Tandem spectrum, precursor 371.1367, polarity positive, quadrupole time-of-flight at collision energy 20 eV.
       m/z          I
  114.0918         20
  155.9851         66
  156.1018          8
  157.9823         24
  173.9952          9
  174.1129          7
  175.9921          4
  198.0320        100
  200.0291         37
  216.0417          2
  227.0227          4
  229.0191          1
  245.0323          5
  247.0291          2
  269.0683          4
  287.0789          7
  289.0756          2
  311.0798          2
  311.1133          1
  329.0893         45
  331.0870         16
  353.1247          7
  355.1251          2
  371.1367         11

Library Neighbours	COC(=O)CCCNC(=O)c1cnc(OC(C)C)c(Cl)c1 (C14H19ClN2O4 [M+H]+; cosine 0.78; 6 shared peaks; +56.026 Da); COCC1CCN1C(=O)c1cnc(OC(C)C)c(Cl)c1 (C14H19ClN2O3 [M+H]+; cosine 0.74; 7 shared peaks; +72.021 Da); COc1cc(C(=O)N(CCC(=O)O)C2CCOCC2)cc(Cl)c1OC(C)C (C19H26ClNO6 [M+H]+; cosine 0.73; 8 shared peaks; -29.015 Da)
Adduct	[M+H]+
Candidate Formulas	C17H23ClN2O5 (-0.3 ppm), C20H28Cl2S (+1.5 ppm), C14H14F4N8 (+4.5 ppm), C21H20F2N2S (-5.7 ppm), C10H17F3N8O4 (-8.3 ppm); 107 CHNOPSFCl formulas within 10 ppm
Formula	C17H23ClN2O5
Neutral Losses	H2O (water) to 353.1247; C3H6 (propene) to 329.0893
Rdbe	7
Smiles	CC(C)Oc1ncc(C(=O)N(CCC(=O)O)C2CCOCC2)cc1Cl
Name	3-{1-[5-chloro-6-(propan-2-yloxy)pyridin-3-yl]-N-(oxan-4-yl)formamido}propanoic acid
